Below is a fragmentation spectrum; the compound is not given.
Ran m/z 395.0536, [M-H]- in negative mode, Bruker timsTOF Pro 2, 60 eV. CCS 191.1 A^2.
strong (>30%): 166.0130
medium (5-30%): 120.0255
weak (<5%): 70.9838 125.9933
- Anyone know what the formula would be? C17H17FN2O4S2
- Candidate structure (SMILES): COc1ccc(S(=O)(=O)NCCc2nc3cc(F)ccc3s2)cc1OC
